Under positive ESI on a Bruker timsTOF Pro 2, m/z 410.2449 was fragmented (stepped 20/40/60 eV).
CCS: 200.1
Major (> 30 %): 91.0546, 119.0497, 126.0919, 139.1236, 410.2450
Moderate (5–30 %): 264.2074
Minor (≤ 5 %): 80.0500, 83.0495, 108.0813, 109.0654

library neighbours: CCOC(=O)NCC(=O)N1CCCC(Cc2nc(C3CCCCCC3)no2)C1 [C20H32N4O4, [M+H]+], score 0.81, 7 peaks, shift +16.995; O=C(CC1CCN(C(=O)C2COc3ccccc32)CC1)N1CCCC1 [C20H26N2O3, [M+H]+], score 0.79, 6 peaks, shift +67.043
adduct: [M+H]+
formula: C24H31N3O3
precursor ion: C24H32N3O3+
diagnostic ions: 91.0546 = benzyl/tropylium
smiles: O=C(C1COc2ccccc21)N1CCCC(Cc2nc(C3CCCCCC3)no2)C1
